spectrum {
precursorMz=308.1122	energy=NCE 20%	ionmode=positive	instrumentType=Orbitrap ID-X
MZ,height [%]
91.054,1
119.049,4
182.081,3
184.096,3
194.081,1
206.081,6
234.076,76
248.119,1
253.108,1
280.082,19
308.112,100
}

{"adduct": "[M+H]+", "neutral_mass": "307.1056", "candidate_formulas": "C9H18FN7S2 (0.0 ppm), C11H21F4NS2 (-0.8 ppm), C8H20ClF2N5OS (+1.3 ppm), C14H12F3N5 (+1.4 ppm), C15H17NO6 (-2.2 ppm); 16 CHNOPSFCl formulas within 5 ppm", "formula": "C15H17NO6", "fragments": "280.082 C13H14NO6+; 234.076 C12H12NO4+; 206.081 C11H12NO3+; 119.049 C8H7O+", "smiles": "CCOC(=O)c1cc(-c2c(OC)cc(OC)cc2OC)no1"}
